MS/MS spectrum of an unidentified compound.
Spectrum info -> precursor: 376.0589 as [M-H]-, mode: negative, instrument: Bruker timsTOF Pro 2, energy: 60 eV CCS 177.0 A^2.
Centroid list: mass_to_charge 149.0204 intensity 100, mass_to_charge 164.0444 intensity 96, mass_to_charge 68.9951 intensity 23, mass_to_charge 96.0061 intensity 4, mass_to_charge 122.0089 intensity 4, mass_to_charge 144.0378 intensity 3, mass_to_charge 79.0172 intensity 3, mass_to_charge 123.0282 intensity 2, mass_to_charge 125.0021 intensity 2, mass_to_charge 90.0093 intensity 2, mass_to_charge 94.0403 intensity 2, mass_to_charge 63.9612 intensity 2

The [M-H]- assignment implies a neutral mass of 376.0589 + 1.0073 = 377.0662 Da.
The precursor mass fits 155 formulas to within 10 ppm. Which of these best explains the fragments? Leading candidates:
C12H8F5N7O2 +0.6 ppm, 99%
C14H14F3N3O4S +1.2 ppm, 100%
C11H15F4N3O5S -1.8 ppm, 100%
C10H19ClF2N5O2PS +2.1 ppm, 100%
C10H16N7O5PS -2.5 ppm, 100%
Fragment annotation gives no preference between C14H14F3N3O4S and C11H15F4N3O5S; C14H14F3N3O4S is the formula (+1.2 ppm, RDBE 8).
Taking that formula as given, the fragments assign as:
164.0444 C5H5F3N3-, loss of C9H8O4S
144.0378 C5H4F2N3-, loss of C9H9FO4S
68.9951 CF3-, loss of C13H13N3O4S
Parts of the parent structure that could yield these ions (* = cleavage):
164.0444 *Nc1cn(C)nc1C(F)(F)F
68.9951 *C(F)(F)F
All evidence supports C14H14F3N3O4S with the connectivity Cc1cc(C(=O)O)cc(S(=O)(=O)Nc2cn(C)nc2C(F)(F)F)c1C.
